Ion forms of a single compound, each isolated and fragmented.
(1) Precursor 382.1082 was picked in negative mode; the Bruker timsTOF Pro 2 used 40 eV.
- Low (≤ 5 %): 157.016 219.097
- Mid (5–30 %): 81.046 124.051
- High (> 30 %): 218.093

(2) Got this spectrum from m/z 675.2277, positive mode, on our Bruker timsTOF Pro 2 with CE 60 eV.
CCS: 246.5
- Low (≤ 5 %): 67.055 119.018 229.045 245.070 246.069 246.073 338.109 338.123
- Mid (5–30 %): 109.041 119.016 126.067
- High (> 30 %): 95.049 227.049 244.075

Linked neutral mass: 337.1100 from 382.1082 as [M+HCOO]-; 337.1102 from 675.2277 as [2M+H]+
Write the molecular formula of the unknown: C15H19N3O4S. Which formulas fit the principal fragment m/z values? from the [M+HCOO]- precursor, 218.093 C11H12N3O2-, 124.051 C5H6N3O-, 81.046 C4H5N2-. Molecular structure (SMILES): Cc1c(C(=O)NCCc2ccco2)cnn1C1CCS(=O)(=O)C1.
